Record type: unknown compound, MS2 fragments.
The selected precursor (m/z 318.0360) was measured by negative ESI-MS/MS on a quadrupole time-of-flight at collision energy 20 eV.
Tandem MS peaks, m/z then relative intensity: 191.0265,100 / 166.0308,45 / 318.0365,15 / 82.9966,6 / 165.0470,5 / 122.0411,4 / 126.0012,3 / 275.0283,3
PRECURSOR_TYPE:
[M-H]-
Predicted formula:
C14H10FN3O3S
Identity:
2-(4-fluorophenyl)-2-[2-oxo-5-(thiophen-2-yl)-2,3-dihydro-1,3,4-oxadiazol-3-yl]acetamide
Assigned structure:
NC(=O)C(c1ccc(F)cc1)n1nc(-c2cccs2)oc1=O
